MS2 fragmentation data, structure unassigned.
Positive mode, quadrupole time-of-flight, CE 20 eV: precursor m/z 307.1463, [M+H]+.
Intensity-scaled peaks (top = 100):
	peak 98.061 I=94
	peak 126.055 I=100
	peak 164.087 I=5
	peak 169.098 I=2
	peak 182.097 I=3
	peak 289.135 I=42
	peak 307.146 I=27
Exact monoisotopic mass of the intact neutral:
306.1380
Precursor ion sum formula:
C16H20FN2O3+
Which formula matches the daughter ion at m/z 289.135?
C16H18FN2O2+
Which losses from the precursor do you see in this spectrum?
H2O (water) to 289.135
Assigned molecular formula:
C16H19FN2O3
Substructure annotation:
amide, lactam, benzene ring, morpholine, aryl fluoride
Can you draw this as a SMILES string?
O=C1CCCN1CC(=O)N1CCOC(c2ccc(F)cc2)C1
